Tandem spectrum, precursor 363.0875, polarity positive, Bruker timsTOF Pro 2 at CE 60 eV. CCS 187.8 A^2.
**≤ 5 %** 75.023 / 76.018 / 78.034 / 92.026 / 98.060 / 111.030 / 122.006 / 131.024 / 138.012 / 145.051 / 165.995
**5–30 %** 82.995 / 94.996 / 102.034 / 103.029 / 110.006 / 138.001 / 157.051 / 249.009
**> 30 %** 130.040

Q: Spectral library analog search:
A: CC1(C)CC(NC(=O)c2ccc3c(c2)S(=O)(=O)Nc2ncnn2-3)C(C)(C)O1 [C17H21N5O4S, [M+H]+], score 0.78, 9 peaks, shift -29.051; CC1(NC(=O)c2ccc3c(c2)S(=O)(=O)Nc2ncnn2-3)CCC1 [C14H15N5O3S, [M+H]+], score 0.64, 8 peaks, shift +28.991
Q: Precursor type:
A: [M+H]+
Q: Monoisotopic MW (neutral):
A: 362.0797
Q: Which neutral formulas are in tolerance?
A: C9H17F3N6O2S2 (-1.2 ppm), C14H14N6O4S (+1.4 ppm), C12H16F2N6OS2 (+2.0 ppm), C9H21Cl2N6O3P (+3.4 ppm), C16H18ClF3N2S (-8.0 ppm); 136 CHNOPSFCl formulas within 10 ppm
Q: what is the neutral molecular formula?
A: C14H14N6O4S
Q: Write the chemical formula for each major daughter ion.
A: 249.009 C9H5N4O3S+, 157.051 C8H5N4+, 110.006 C5H4NS+
Q: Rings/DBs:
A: 11
Q: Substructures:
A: amide, lactam, sulfonamide, benzene ring
Q: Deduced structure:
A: CN1CCC(NC(=O)c2ccc3c(c2)S(=O)(=O)Nc2ncnn2-3)C1=O
